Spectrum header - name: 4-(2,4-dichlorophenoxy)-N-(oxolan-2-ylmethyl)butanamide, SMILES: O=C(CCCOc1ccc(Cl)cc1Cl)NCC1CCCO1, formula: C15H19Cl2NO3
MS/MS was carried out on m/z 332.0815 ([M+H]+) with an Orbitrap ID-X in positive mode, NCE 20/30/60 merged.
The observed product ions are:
tall (> 30 %): [69.0332 [C4H5O+], 85.0645 [C5H9O+], 102.0911 [C5H12NO+], 170.1175 [C9H16NO2+], 332.0816 [C15H20Cl2NO3+]]
medium (5–30 %): [41.0385 [C3H5+], 43.0177 [C2H3O+], 57.0697 [C4H9+], 67.0539 [C5H7+], 84.0805 [C5H10N+], 86.0598 [C4H8NO+], 230.9974 [C10H9Cl2O2+]]
short (≤ 5 %): [55.0540 [C4H7+], 56.0492 [C3H6N+], 174.9711 [C7H5Cl2O+], 188.9867 [C8H7Cl2O+], 314.0712 [C15H18Cl2NO2+]]
